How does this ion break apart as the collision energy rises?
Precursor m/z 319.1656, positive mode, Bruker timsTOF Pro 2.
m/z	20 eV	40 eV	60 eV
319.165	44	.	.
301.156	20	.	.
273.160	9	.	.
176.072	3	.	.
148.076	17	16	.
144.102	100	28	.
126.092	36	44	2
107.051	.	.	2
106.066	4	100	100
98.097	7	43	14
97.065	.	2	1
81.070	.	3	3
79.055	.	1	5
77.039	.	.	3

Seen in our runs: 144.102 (C7H14NO2+) tops the low-energy scan, 106.066 (C7H8N+) tops the high-energy scan.
{"adduct": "[M+H]+", "fragments": "301.156 C17H21N2O3+; 148.076 C9H10NO+; 144.102 C7H14NO2+; 126.092 C7H12NO+; 106.066 C7H8N+; 98.097 C6H12N+", "formula": "C17H22N2O4", "smiles": "CC(=O)Nc1ccc(CC(=O)N2CC(C(=O)O)CCC2C)cc1"}
